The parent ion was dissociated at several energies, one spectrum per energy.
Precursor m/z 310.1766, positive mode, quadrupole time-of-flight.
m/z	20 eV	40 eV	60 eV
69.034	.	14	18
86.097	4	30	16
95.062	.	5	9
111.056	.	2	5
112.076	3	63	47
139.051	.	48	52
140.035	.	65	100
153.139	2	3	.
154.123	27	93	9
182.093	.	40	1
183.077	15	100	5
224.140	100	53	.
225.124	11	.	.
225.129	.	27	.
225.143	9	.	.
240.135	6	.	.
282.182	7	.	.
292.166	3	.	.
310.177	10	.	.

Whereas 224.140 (C11H18N3O2+) is the most intense fragment under gentle conditions, 140.035 (C6H6NO3+) prevails under harsh ones.
adduct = [M+H]+
formula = C15H23N3O4
smiles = CCCN1CCN(C(=O)c2cc(COC)on2)C(C)(C)C1=O
name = 4-[5-(methoxymethyl)-1,2-oxazole-3-carbonyl]-3,3-dimethyl-1-propylpiperazin-2-one
